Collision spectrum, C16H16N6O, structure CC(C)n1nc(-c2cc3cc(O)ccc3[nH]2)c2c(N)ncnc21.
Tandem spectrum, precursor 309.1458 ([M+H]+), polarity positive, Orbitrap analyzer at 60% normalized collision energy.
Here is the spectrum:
over 30%: m/z 267.0998 [C13H11N6O+]; 222.0778 [C12H8N5+]; 250.0722 [C13H8N5O+]
5 to 30%: m/z 240.0880; 195.0541; 239.1049 [C12H11N6+]; 249.0892 [C13H9N6+]
